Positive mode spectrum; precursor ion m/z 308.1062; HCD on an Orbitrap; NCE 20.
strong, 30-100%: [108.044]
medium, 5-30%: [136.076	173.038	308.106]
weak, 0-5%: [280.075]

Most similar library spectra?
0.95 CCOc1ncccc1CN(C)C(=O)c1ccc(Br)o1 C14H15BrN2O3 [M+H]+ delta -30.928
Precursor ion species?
[M+H]+
Which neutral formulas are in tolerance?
C14H17N3O3S (-0.5 ppm), C15H10FN7 (+2.4 ppm), C10H20ClF2NO5 (-2.9 ppm), C7H20ClFN5O3P (+4.2 ppm), C9H12F3N7O2 (-5.0 ppm); 25 CHNOPSFCl formulas within 5 ppm
What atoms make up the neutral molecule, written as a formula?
C14H17N3O3S
What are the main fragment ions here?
173.038 C6H9N2O2S+, 136.076 C8H10NO+, 108.044 C6H6NO+
Annotated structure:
CCOc1ncccc1CN(C)S(=O)(=O)c1cccnc1
Q: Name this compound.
N-[(2-ETHOXYPYRIDIN-3-YL)METHYL]-N-METHYLPYRIDINE-3-SULFONAMIDE
